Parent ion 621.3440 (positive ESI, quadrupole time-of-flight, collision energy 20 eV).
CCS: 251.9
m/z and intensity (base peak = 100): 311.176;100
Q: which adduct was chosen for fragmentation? [2M+H]+
What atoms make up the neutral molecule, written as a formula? C19H22N2O2
Rings/DBs: 10
